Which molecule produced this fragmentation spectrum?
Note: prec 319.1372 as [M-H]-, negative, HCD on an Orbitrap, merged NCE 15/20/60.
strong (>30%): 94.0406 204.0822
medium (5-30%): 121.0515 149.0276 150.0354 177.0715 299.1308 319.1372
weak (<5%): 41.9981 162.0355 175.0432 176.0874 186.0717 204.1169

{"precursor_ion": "C16H17F2N4O-", "formula": "C16H18F2N4O", "smiles": "CC(NC(=O)C1(c2ccc(F)cc2F)CCCC1)c1ncn[nH]1"}
